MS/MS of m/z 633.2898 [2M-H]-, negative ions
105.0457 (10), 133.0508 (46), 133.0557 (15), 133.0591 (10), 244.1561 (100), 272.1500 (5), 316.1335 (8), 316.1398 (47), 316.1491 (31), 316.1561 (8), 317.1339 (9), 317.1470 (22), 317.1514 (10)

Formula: C15H19N5O3
Precursor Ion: C30H37N10O6-
Rdbe: 9
Groups: carboxylic acid, amide, pyridine
Smiles: C1CCCCC1N(CC(=O)O)C(=O)c1ccnc2c1nnn2C
Instrument: Bruker timsTOF Pro 2
Collision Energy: 40 eV
Ccs: 247.6
